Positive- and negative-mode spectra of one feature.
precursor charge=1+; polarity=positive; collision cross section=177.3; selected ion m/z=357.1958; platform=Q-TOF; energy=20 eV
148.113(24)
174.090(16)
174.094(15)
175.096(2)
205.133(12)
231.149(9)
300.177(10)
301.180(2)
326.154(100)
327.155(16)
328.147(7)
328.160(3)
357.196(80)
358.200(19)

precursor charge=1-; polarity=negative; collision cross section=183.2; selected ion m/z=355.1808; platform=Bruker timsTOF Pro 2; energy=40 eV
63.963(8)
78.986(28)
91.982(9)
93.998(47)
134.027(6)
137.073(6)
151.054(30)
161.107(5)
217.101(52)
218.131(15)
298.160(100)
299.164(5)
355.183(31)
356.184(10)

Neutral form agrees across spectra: 356.1885 from 357.1958 as [M+H]+; 356.1881 from 355.1808 as [M-H]-.
Candidate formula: C16H28N4O3S. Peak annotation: from the [M-H]- precursor, 298.160 C14H24N3O2S-; 217.101 C9H17N2O2S-; 151.054 C4H11N2O2S-; 93.998 CH4NO2S-; 78.986 CH3O2S-. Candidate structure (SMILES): CNC(=O)c1ccc(C2CCCCN2CCCNS(C)(=O)=O)n1C.
